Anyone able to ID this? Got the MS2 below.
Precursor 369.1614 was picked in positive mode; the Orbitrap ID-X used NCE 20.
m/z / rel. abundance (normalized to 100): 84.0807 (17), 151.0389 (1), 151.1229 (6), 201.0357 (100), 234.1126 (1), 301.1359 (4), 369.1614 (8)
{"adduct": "[M+H]+", "neutral_mass": "368.1548", "precursor_ion": "C18H23F2N2O4+", "fragments": "301.1359 C14H19F2N2O3+; 201.0357 C9H7F2O3+; 151.1229 C9H15N2+; 84.0807 C5H10N+", "diagnostic_ions": "84.0807 = tetrahydropyridinium (piperidine type)", "formula": "C18H22F2N2O4", "rdbe": "8", "groups": "amide; methoxy; benzene ring; piperidine", "smiles": "c1cc(OC)c(OC(F)F)cc1C(=O)N1CCC(NC(=O)C2CC2)CC1"}
